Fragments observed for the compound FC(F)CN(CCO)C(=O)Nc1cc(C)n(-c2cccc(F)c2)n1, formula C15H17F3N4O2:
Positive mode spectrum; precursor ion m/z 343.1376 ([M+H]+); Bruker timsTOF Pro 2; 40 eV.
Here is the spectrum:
88.056   8, 108.063   27, 124.057   4, 126.073   8, 135.049   3, 148.056   6, 149.054   4, 150.072   4, 151.068   4, 175.068   4, 192.094   15, 218.073   100
Ion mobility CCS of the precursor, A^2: 178.5
